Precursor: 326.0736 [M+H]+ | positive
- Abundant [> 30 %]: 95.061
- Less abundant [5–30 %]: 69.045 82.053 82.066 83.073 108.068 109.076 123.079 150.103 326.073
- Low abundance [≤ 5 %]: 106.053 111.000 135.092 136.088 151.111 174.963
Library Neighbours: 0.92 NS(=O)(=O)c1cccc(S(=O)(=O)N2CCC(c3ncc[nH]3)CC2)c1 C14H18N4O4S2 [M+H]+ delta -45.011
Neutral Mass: 325.0652
Formula: C14H16ClN3O2S
Fragments: 109.076 C6H9N2+, 108.068 C6H8N2+, 95.061 C5H7N2+, 83.073 C5H9N+, 82.066 C5H8N+
Rdbe: 8
Smiles: C1(c2ncc[nH]2)CCN(S(=O)(=O)c2cccc(Cl)c2)CC1
Instrument: Bruker timsTOF Pro 2
Collision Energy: 40 eV
Ccs: 173.5
